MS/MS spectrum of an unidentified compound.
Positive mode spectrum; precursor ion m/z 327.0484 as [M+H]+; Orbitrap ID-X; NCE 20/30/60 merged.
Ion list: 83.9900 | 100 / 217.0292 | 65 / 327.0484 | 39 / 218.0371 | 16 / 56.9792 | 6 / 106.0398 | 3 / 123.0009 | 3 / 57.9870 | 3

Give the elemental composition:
C14H10N6S2
Give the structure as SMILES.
c1ccc(SCc2nnc3sc(-c4cnccn4)nn23)cc1
Any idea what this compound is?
3-(phenylsulfanylmethyl)-6-pyrazin-2-yl-[1,2,4]triazolo[3,4-b][1,3,4]thiadiazole
